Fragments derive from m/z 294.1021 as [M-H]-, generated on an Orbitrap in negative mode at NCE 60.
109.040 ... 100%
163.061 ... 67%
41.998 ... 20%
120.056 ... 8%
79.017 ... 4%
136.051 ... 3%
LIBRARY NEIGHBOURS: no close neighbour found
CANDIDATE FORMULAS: C9H15F2N5O4 (+0.6 ppm), C11H21NO6S (+1.4 ppm), C12H17N5O2S (-3.1 ppm), C10H11F2N9 (-4.0 ppm), C13H23Cl2NO2 (-4.1 ppm); 14 CHNOPSFCl formulas within 5 ppm
FORMULA: C12H17N5O2S
SMILES: COC(C)(C)c1nsc(NCc2nc(C)cc(=O)[nH]2)n1
